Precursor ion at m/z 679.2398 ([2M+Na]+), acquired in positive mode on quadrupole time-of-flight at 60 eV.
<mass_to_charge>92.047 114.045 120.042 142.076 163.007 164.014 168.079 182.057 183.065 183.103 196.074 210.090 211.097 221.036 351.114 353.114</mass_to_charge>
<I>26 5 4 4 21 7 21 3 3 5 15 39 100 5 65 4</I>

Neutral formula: C18H20N2O2S. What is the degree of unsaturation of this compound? 10. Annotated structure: Cc1ccc(S(=O)CC(=O)NC2(c3ccccc3)CCC2)nc1. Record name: 2-[(5-methylpyridin-2-yl)sulfinyl]-N-(1-phenylcyclobutyl)acetamide.
